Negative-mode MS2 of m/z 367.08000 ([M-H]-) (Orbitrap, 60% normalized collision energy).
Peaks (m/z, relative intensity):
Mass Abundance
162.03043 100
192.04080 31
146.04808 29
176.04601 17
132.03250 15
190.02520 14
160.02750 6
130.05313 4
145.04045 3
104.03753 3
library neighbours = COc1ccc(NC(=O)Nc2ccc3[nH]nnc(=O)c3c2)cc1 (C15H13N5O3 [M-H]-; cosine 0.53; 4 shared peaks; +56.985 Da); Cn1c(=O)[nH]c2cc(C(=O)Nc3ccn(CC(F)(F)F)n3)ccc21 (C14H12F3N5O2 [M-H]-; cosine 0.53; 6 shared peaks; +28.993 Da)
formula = C16H12N6O5
class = Benzimidazoles
smiles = O=[N+]([O-])c1ccc2nc(COCc3nc4ccc([N+](=O)[O-])cc4[nH]3)[nH]c2c1
